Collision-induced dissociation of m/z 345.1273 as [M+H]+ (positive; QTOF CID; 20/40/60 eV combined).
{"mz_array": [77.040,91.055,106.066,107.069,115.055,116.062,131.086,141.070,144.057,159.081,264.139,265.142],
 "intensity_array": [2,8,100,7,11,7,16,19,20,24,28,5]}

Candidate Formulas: C12H26Cl2N4OS (-1.2 ppm), C18H20N2O3S (+1.6 ppm), C17H25ClO3S (-3.7 ppm), C18H20F4S (-6.3 ppm); 82 CHNOPSFCl formulas within 10 ppm
Formula: C18H20N2O3S
Fragments: 264.139 C18H18NO+, 159.081 C11H11O+, 106.066 C7H8N+
Smiles: Cc1cccc(C2CC2C(=O)Nc2ccc(CS(N)(=O)=O)cc2)c1
